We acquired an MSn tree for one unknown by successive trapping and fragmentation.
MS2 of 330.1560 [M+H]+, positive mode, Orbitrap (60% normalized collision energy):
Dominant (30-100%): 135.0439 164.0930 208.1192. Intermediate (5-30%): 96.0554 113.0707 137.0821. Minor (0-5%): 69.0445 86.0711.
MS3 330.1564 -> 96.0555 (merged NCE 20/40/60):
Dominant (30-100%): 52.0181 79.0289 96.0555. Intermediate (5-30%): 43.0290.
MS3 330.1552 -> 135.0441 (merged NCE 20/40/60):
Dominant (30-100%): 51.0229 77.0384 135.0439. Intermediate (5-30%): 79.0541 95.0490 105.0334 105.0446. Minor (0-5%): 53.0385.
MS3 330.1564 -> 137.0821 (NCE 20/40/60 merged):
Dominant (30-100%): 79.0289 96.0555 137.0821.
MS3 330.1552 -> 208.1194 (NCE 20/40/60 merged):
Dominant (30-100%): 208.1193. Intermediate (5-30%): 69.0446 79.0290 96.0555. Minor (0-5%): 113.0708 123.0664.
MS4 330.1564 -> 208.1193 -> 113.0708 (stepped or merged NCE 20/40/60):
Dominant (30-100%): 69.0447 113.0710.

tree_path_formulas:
C16H20N5O3+ -(C8H13N5O)-> C8H7O2+
C16H20N5O3+ -(C7H6O2)-> C9H14N5O+
FORMULA: C16H19N5O3
SMILES: Nc1nc(N2CCOCC2)nc(N)c1Cc1ccc2c(c1)OCO2
NAME: 6-amino-5-(1,3-benzodioxol-5-ylmethyl)-2-(4-morpholinyl)-4-pyrimidinylamine
